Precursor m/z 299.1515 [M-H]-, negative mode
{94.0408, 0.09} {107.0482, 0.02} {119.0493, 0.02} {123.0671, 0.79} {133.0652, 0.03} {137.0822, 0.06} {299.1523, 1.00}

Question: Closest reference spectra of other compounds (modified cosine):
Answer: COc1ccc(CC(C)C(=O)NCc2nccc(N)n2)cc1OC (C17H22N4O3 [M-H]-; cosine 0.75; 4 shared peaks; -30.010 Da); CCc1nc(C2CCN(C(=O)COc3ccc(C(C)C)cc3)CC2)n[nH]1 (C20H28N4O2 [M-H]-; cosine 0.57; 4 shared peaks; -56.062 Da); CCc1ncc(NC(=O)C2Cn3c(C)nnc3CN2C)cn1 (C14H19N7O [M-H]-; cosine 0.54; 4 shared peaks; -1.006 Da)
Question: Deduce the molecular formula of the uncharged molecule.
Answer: C16H20N4O2
Question: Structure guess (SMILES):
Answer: COc1ccc(CC(C)C(=O)NCc2nccc(N)n2)cc1
Question: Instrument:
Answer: Bruker timsTOF Pro 2
Question: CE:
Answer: stepped 20/40/60 eV
Question: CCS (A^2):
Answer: 168.3
